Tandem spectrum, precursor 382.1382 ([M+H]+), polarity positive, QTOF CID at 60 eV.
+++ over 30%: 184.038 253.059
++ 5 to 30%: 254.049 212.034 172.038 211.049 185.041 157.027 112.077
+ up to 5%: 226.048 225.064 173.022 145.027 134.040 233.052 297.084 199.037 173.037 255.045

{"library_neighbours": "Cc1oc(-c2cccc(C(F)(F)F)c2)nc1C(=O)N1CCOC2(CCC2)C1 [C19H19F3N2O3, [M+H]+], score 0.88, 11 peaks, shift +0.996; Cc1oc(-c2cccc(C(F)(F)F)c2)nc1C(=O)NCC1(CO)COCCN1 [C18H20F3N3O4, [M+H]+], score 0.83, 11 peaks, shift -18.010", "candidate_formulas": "C12H26ClF2N3O4S (+2.3 ppm), C18H18F3N3O3 (+2.4 ppm), C10H17F2N9O5 (-3.0 ppm), C16H29ClNO3PS (+3.9 ppm); 114 CHNOPSFCl formulas within 10 ppm", "formula": "C18H18F3N3O3", "fragments": "254.049 C14H7FN2O2+; 253.059 C12H8F3N2O+; 184.038 C9H5F3N+", "groups": "amide, lactam, benzene ring, piperazine, trifluoromethyl", "smiles": "Cc1oc(-c2cccc(C(F)(F)F)c2)nc1C(=O)N1CCNC(=O)C1(C)C", "name": "3,3-dimethyl-4-{5-methyl-2-[3-(trifluoromethyl)phenyl]-1,3-oxazole-4-carbonyl}piperazin-2-one"}
